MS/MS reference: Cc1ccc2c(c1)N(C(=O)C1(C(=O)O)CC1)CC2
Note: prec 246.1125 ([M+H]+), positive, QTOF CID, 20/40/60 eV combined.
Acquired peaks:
* Masse 95.0135 Int. 25
* Masse 113.0239 Int. 60
* Masse 115.0551 Int. 12
* Masse 117.0579 Int. 13
* Masse 118.0650 Int. 8
* Masse 119.0731 Int. 18
* Masse 132.0812 Int. 12
* Masse 134.0970 Int. 93
* Masse 142.0654 Int. 15
* Masse 160.0760 Int. 16
* Masse 228.1027 Int. 100
* Masse 246.1135 Int. 9
CCS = 153.6
